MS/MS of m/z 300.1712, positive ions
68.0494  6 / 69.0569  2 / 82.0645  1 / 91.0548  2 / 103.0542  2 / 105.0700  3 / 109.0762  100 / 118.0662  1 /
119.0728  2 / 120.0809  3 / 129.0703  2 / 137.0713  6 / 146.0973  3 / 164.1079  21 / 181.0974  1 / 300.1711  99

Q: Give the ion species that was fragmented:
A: [M+H]+
Q: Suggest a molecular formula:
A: C17H21N3O2
Q: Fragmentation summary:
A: 164.1079 C10H14NO+; 109.0762 C6H9N2+; 68.0494 C4H6N+
Q: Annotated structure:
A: Cc1n[nH]c(C)c1CC(=O)N1CCOC(c2ccccc2)C1
Q: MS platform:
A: Bruker timsTOF Pro 2
Q: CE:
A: 20/40/60 eV combined
Q: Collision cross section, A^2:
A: 181.3
